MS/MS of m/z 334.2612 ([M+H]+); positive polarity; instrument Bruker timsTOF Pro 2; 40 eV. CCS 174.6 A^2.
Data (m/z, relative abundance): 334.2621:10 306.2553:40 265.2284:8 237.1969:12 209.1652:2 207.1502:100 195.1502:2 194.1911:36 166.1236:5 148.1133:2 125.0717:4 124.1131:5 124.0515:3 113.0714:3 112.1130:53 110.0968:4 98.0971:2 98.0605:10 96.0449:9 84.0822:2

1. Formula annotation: C18H31N5O
2. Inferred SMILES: CC1CCCCN1CCC1CCN(C(=O)Cc2cnnn2C)CC1
